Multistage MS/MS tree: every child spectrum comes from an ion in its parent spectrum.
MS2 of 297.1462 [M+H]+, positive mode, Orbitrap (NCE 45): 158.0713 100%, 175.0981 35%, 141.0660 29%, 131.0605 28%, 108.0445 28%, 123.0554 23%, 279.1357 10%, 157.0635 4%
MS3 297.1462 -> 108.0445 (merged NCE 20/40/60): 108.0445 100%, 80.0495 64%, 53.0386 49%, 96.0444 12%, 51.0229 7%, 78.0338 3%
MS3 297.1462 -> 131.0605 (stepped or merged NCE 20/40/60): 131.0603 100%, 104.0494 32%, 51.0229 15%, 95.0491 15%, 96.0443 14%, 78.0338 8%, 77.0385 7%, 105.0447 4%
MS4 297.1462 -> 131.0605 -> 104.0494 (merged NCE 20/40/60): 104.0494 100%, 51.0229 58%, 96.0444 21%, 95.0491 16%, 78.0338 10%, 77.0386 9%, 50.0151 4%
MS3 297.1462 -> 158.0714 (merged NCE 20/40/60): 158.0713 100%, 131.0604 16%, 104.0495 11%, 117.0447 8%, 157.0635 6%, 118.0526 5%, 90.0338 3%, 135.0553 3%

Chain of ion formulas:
C15H17N6O+ -(C9H11N5)-> C6H6NO+
C15H17N6O+ -(C6H9N3O)-> C9H8N3+
Q: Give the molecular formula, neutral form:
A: C15H16N6O
Q: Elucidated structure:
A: CCc1cc(C(=O)NCc2cccnc2-n2ccnc2)n[nH]1
